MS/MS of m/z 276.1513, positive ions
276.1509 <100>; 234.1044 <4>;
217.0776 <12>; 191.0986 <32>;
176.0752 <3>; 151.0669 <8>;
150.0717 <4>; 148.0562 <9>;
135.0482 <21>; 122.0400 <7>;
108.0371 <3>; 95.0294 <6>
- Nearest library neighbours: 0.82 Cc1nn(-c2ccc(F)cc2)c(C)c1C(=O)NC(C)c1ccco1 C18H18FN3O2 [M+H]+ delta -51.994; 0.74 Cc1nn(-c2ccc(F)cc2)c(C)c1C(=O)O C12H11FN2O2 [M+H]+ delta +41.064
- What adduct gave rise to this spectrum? [M+H]+
- Which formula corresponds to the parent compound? C15H18FN3O
- How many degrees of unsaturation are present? 8
- Which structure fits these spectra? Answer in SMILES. CC(C)NC(=O)c1c(C)nn(-c2ccc(F)cc2)c1C
- Name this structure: 1-(4-fluorophenyl)-3,5-dimethyl-N-(propan-2-yl)-1H-pyrazole-4-carboxamide
- Which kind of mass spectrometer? Bruker timsTOF Pro 2
- CE: 20/40/60 eV combined
- CCS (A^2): 168.0
